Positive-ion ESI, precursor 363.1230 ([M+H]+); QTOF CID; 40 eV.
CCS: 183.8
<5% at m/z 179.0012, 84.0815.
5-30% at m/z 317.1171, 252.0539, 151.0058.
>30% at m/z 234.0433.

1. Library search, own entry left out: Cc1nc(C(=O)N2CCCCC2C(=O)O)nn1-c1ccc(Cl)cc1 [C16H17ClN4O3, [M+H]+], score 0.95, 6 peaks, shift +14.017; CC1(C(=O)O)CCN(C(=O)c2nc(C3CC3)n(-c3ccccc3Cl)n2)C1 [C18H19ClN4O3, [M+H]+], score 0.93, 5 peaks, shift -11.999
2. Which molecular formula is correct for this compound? C17H19ClN4O3
3. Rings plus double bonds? 10
4. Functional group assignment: carboxylic acid; amide; benzene ring; piperidine; aryl chloride
5. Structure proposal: C1CCN(C(=O)c2nc(CC)n(-c3ccccc3Cl)n2)C(C(=O)O)C1
